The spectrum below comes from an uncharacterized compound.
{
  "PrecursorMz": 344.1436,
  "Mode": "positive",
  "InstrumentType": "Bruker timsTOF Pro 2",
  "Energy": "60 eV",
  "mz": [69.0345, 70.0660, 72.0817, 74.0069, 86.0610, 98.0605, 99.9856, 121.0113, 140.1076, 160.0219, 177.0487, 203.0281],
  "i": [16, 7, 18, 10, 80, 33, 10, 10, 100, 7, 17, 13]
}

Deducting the [M+H]+ adduct from the precursor gives 344.1436 - 1.0073 = 343.1363 Da.
Formula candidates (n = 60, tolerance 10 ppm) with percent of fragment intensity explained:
C15H22FN3O3S -0.8 ppm, 55%
C13H24F2NO5P +0.9 ppm, 51%
C12H20F3N3O5 +2.4 ppm, 53%
C18H21N3O2S +2.6 ppm, 59%
C10H17N9O5 +3.1 ppm, 53%
Highest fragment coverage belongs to C18H21N3O2S, which deviates by +2.6 ppm and has RDBE 10.
Assign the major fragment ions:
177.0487 C9H9N2S+, loss of C9H13NO2
140.1076 C8H14NO+, loss of C10H8N2OS
98.0605 C5H8NO+, loss of C13H14N2OS
86.0610 C4H8NO+, loss of C14H14N2OS
72.0817 C4H10N+, loss of C14H12N2O2S; valine immonium
Candidate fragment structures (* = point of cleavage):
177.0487 *Nc1cnc(-c2ccccc2)s1
140.1076 *C(C(C)C)N1CCCC1=O
86.0610 *N1CCCC1=O
The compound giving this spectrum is 3-methyl-2-(2-oxopyrrolidin-1-yl)-N-(2-phenyl-1,3-thiazol-5-yl)butanamide, C18H21N3O2S, SMILES CC(C)C(C(=O)Nc1cnc(-c2ccccc2)s1)N1CCCC1=O.
